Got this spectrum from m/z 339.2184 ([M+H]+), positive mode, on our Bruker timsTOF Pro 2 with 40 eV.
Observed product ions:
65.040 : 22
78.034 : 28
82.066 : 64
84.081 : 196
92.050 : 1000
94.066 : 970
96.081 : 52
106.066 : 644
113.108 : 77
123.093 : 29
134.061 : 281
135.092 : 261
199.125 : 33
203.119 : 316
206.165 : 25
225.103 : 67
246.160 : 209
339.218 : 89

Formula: C20H26N4O
Groups: amide; tertiary amine; pyridine; pyrrolidine
Smiles: CC(C(=O)N1CCC(CN(C)Cc2cccnc2)C1)c1cccnc1
Name: 1-[3-({methyl[(pyridin-3-yl)methyl]amino}methyl)pyrrolidin-1-yl]-2-(pyridin-3-yl)propan-1-one
